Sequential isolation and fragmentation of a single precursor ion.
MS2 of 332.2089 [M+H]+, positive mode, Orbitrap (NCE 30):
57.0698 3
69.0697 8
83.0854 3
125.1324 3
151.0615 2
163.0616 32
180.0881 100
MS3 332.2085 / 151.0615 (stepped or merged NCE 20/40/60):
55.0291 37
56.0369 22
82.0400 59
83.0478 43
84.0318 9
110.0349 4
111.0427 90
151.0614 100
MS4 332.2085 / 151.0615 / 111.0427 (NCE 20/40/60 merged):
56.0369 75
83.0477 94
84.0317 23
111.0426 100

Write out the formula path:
C17H26N5O2+, minus C11H19NO gives C6H7N4O+, minus C2H2N gives C4H5N3O+
FORMULA	C17H25N5O2
SMILES	CC(C)C1CCC(C(=O)NCCc2nnc3c(=O)[nH]ccn23)CC1
